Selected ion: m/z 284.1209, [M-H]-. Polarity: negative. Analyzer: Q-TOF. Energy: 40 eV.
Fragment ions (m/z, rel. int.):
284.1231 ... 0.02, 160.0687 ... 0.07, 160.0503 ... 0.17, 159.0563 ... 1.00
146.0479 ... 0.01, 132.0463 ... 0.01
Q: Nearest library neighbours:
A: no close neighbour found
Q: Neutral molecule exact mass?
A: 285.1277
Q: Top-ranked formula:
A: C16H16FN3O
Q: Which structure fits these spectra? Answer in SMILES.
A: CC(NCc1ccc(F)cc1)c1ccc2[nH]c(=O)[nH]c2c1
Q: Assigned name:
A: 5-(1-{[(4-fluorophenyl)methyl]amino}ethyl)-2,3-dihydro-1H-1,3-benzodiazol-2-one
